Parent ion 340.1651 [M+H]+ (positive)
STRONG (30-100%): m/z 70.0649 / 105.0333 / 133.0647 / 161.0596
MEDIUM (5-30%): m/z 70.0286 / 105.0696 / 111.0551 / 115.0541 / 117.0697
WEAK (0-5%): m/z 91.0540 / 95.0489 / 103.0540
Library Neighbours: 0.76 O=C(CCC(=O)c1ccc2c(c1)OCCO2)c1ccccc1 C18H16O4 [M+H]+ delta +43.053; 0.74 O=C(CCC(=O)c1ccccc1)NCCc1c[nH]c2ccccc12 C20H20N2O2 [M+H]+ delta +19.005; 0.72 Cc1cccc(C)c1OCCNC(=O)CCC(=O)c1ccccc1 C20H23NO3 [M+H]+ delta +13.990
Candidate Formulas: C19H21N3O3 (-1.4 ppm), C10H23FN7O3P (-1.7 ppm), C14H21F4N3O2 (+2.5 ppm), C12H18FN9O2 (+3.2 ppm), C12H27ClN5O2P (-3.7 ppm); 23 CHNOPSFCl formulas within 5 ppm
Formula: C19H21N3O3
Diagnostic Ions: 105.0333 = benzoyl, 70.0649 = pyrrolinium (proline/pyrrolidine immonium)
Smiles: Cc1nccc(OC2CCN(C(=O)CCC(=O)c3ccccc3)C2)n1
Instrument: Orbitrap ID-X
Collision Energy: NCE 60%
